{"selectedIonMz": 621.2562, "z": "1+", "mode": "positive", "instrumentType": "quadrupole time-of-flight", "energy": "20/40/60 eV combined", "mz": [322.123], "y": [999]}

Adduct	[2M+Na]+
Formula	C15H19F2NO3
